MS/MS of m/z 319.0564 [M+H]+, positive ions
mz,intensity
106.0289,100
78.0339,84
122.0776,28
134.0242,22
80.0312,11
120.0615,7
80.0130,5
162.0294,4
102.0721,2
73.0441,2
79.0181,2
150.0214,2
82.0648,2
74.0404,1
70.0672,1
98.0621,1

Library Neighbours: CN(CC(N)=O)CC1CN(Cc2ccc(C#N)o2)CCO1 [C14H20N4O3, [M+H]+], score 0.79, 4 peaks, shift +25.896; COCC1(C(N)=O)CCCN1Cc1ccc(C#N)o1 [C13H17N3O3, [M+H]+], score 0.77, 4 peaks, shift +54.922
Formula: C12H12F2N2O4S
Precursor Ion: C12H13F2N2O4S+
Fragments: 134.0242 C7H4NO2+; 122.0776 C5H10F2N+; 120.0615 C5H8F2N+; 106.0289 C6H4NO+; 80.0312 C2H4F2N+; 78.0339 C5H4N+
Smiles: O=c1[nH]c2ccc(S(=O)(=O)N3CCCC3C(F)F)cc2o1
Instrument: Bruker timsTOF Pro 2
Collision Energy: 60 eV
Ccs: 162.8
